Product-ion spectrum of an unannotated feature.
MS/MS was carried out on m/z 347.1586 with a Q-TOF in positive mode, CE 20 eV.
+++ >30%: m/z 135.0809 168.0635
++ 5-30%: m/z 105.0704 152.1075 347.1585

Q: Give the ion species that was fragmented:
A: [M+H]+
Q: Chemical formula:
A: C16H21F3N2O3
Q: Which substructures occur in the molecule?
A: amide, methoxy, tertiary amine, benzene ring, morpholine, trifluoromethyl
Q: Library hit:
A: N-[(2-methoxy-3-methylphenyl)methyl]-4-(2,2,2-trifluoroethyl)morpholine-3-carboxamide
Q: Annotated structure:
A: COc1c(C)cccc1CNC(=O)C1COCCN1CC(F)(F)F
